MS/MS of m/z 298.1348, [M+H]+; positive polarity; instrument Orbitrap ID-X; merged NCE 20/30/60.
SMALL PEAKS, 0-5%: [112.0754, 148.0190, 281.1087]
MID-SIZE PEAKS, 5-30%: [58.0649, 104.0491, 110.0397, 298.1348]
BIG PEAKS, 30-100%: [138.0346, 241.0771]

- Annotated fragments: 241.0771 C14H10FN2O+, 58.0649 C3H8N+
- Identify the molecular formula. C17H16FN3O
- Structural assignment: CCC(N)c1nc2cccc(F)c2c(=O)n1-c1ccccc1
